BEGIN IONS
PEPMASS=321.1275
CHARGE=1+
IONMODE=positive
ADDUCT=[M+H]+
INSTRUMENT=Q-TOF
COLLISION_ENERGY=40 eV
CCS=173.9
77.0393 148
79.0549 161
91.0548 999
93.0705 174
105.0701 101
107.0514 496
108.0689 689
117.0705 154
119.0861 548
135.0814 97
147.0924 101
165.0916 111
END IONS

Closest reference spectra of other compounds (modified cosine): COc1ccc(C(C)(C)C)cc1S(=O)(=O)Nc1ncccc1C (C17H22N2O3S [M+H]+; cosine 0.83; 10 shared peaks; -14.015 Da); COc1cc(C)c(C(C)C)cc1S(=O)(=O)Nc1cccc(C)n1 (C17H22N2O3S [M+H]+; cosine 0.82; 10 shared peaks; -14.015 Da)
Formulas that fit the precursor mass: C16H17F5O (+0.8 ppm), C16H20N2O3S (+2.4 ppm), C21H17FO2 (-3.2 ppm), C11H18F2N6OS (-8.9 ppm); 56 CHNOPSFCl formulas within 10 ppm
Which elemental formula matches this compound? C16H20N2O3S
Label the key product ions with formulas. 119.0861 C9H11+, 117.0705 C9H9+, 108.0689 C6H8N2+, 91.0548 C7H7+, 79.0549 C6H7+
Do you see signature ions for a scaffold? 91.0548 = benzyl/tropylium, 77.0393 = phenyl
Which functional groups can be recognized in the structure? methoxy; sulfonamide; benzene ring; pyridine
Best-matching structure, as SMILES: CC(C)c1ccc(OC)c(S(=O)(=O)Nc2ncccc2C)c1
